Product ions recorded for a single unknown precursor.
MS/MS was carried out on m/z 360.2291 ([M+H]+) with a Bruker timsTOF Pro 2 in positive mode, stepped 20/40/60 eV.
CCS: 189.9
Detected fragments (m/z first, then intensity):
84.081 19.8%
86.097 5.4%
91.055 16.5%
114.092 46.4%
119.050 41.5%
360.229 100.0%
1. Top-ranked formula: C20H29N3O3
2. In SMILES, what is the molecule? CCN1CCOC(C(=O)N2CCC(NC(=O)c3ccccc3C)CC2)C1
